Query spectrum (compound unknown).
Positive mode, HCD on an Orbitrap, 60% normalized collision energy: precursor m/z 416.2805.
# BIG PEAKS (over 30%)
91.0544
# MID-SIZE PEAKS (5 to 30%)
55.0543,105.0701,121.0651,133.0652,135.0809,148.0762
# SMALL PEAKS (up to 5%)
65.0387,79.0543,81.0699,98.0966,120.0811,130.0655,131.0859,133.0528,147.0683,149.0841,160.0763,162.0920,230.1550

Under [M+H]+, neutral M equals 416.2805 - 1.0073 = 415.2732 Da.
Mass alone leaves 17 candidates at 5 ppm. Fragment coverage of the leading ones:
C18H37N7O2S +0.7 ppm, 96%
C25H37NO4 +2.3 ppm, 100%
C23H39F2NOS +2.8 ppm, 96%
C23H34FN5O -3.6 ppm, 100%
C19H38N5O3P +4.8 ppm, 96%
Result: C25H37NO4 (+2.3 ppm, RDBE 8). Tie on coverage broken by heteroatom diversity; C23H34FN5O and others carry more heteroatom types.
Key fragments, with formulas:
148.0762 C9H10NO+, loss of C16H28O3
135.0809 C9H11O+, loss of C16H27NO3
133.0652 C9H9O+, loss of C16H29NO3
121.0651 C8H9O+, loss of C17H29NO3
105.0701 C8H9+, loss of C17H29NO4
91.0544 C7H7+, loss of C18H31NO4; benzyl/tropylium
55.0543 C4H7+, loss of C21H31NO4
Portions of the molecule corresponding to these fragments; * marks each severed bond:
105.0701 *CCc1ccccc1
91.0544 *Cc1ccccc1
Matched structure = salmeterol, C25H37NO4, OCc1cc(C(O)CNCCCCCCOCCCCc2ccccc2)ccc1O
